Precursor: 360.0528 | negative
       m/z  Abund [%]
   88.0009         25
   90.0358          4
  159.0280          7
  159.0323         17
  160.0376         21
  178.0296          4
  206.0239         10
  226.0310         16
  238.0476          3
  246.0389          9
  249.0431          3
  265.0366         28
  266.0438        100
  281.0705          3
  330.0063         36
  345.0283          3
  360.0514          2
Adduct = [M-H]-
Formula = C15H14F3NO4S
Precursor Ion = C15H13F3NO4S-
Neutral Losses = CH3 (a methyl radical) to 345.0283
Smiles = COc1ccc(OC)c(S(=O)(=O)Nc2ccccc2C(F)(F)F)c1
Instrument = Bruker timsTOF Pro 2
Collision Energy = 40 eV
Ccs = 170.8
